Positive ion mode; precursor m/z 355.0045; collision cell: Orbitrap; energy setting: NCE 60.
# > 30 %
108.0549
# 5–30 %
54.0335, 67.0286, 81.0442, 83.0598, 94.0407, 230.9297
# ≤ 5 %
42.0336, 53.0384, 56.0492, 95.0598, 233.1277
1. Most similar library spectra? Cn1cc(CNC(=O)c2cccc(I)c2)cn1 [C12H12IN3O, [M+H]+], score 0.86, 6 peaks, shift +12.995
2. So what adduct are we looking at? [M+H]+
3. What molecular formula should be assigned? C12H11IN4O
4. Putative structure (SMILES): Cn1nccc1C=NNC(=O)c1ccccc1I
5. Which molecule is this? 2-iodo-N'-[(1-methyl-1H-pyrazol-5-yl)methylene]benzohydrazide
